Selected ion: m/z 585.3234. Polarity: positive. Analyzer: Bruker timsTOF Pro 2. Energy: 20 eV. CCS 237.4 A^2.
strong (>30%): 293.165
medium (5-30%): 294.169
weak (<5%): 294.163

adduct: [2M+H]+
formula: C19H20N2O
